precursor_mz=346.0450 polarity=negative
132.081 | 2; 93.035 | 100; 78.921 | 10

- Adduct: [M-H]-
- What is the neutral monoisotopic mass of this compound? 347.0521
- Deduce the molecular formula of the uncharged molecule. C17H18BrNO2
- Lost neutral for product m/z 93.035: C11H12BrNO
- Which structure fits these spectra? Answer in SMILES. c1ccccc1OCC(=O)NC(CC)c1ccc(Br)cc1
- MS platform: Bruker timsTOF Pro 2
- Which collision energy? 60 eV
- Collision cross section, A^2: 175.4
